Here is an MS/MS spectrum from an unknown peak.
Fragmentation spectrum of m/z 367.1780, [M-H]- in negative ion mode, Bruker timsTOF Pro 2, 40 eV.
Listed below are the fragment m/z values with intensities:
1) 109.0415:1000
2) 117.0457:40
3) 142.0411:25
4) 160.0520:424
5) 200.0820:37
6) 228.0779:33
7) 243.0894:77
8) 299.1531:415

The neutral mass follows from [M-H]- as 367.1780 + 1.0073 = 368.1853 Da.
Mass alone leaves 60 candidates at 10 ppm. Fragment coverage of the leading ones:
C13H24N10OS -0.7 ppm, 100%
C20H24N4O3 +1.2 ppm, 100%
C18H29N2O4P -3.3 ppm, 100%
C15H25ClN8O +3.5 ppm, 100%
Tied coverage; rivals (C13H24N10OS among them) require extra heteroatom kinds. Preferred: C20H24N4O3, +1.2 ppm, RDBE 11.
Working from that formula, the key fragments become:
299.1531 C16H19N4O2-, loss of C4H4O
243.0894 C12H11N4O2-, loss of C8H12O
228.0779 C12H10N3O2-, loss of C8H13NO
200.0820 C11H10N3O-, loss of C9H13NO2
160.0520 C8H6N3O-, loss of C12H17NO2
117.0457 C7H5N2-, loss of C13H18N2O3
109.0415 C5H5N2O-, loss of C15H18N2O2
Suggested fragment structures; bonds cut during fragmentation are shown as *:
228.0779 *NC(=O)c1cccc(-c2noc(C3CC3)n2)c1
109.0415 *c1noc(C2CC2)n1
We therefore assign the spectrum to CC(C)(C)N1CC(NC(=O)c2cccc(-c3noc(C4CC4)n3)c2)CC1=O, a compound of formula C20H24N4O3.
